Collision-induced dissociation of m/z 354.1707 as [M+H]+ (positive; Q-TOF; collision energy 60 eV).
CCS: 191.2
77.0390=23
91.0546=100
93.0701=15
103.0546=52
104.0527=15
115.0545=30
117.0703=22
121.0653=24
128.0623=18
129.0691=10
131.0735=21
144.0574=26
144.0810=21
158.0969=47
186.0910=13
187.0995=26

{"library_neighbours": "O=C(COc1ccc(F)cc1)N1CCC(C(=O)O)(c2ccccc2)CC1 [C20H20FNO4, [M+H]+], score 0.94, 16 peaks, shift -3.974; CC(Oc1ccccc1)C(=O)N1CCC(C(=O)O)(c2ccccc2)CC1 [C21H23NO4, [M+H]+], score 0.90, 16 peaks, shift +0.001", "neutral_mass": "353.1627", "formula": "C21H23NO4", "fragments": "187.0995 C12H13NO+; 158.0969 C11H12N+; 144.0574 C10H8O+; 121.0653 C8H9O+; 115.0545 C9H7+; 103.0546 C8H7+; 91.0546 C7H7+; 77.0390 C6H5+", "smiles": "Cc1ccc(OCC(=O)N2CCC(C(=O)O)(c3ccccc3)CC2)cc1"}
